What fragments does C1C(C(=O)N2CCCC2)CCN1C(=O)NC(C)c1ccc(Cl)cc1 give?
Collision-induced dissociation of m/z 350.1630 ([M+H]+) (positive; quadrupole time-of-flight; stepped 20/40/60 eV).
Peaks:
strong (>30%): 98.060 195.114 212.140
medium (5-30%): 84.080 103.054 139.031 140.107
weak (<5%): 77.038 169.134 350.163
